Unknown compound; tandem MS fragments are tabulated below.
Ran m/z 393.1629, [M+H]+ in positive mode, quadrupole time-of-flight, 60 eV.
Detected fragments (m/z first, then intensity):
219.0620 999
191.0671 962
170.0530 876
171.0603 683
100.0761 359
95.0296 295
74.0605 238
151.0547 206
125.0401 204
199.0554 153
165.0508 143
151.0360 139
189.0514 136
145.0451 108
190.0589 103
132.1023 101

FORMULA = C20H22F2N2O4
SMILES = COCC1CN(C(=O)NCc2ccc(Oc3ccccc3F)c(F)c2)CCO1
NAME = N-{[3-fluoro-4-(2-fluorophenoxy)phenyl]methyl}-2-(methoxymethyl)morpholine-4-carboxamide
